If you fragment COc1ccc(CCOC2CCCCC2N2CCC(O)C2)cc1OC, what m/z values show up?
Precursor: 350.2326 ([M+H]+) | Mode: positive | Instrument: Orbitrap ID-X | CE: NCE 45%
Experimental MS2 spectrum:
strong (>30%): 165.0911 [C10H13O2+] 168.1384 [C10H18NO+]
medium (5-30%): 70.0649 [C4H8N+] 81.0696 [C6H9+] 86.0598 [C4H8NO+] 100.0754 [C5H10NO+] 150.0674 [C9H10O2+]
weak (<5%): 68.0493 [C4H6N+] 88.0754 [C4H10NO+] 126.0911 [C7H12NO+] 150.1277 [C10H16N+] 350.2333 [C20H32NO4+]
